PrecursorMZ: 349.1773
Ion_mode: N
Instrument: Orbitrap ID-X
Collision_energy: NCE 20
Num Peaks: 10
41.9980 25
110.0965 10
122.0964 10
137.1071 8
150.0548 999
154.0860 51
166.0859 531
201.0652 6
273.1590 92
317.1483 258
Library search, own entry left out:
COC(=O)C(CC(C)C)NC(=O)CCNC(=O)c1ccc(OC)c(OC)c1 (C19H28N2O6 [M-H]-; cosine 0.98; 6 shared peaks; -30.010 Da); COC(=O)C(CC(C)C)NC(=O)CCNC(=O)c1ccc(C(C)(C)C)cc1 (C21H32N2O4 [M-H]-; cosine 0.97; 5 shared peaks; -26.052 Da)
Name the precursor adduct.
[M-H]-
Anyone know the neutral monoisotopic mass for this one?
350.1842
Formula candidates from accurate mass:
C17H32FO2PS (+0.3 ppm), C11H26N8O3S (-0.8 ppm), C18H26N2O5 (+1.2 ppm), C16H28F2N2O2S (+1.8 ppm), C21H31ClS (+3.1 ppm); 21 CHNOPSFCl formulas within 5 ppm
What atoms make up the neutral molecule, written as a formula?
C18H26N2O5
Structure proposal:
COC(=O)C(CC(C)C)NC(=O)CCNC(=O)c1cccc(OC)c1
